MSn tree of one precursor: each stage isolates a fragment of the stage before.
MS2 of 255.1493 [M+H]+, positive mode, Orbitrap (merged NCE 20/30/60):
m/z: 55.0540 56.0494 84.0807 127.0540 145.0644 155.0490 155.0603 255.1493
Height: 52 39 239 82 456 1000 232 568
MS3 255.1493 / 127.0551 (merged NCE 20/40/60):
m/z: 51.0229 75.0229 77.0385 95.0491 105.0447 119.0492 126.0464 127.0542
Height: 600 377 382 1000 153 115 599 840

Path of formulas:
C16H19N2O+, minus C6H12N2O gives C10H7+
{"formula": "C16H18N2O", "smiles": "O=C(NC1CCNCC1)c1ccc2ccccc2c1"}
